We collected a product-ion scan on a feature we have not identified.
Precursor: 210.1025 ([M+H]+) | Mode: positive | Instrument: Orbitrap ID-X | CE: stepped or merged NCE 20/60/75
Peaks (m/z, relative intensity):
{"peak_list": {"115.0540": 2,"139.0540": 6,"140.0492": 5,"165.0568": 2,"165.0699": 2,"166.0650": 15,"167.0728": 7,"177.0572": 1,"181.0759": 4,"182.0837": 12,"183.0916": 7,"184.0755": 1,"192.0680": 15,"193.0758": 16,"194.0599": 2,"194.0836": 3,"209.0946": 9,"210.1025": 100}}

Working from [M+H]+: M = 210.1025 - 1.0073 = 209.0952 Da.
2 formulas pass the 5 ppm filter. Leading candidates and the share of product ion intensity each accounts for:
C13H11N3 -0.4 ppm, 97%
C5H15N5O2S +2.8 ppm, 1%
C13H11N3 was retained as the molecular formula: -0.4 ppm, RDBE 10, best fragment agreement.
Reading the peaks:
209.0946 C13H11N3+, loss of H
194.0836 C13H10N2+, loss of H2N
193.0758 C13H9N2+, loss of ammonia (H3N)
192.0680 C13H8N2+, loss of H4N
What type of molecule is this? Quinolines and derivatives / Benzoquinolines
The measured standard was Proflavine (C13H11N3), SMILES Nc1ccc2cc3ccc(N)cc3nc2c1.
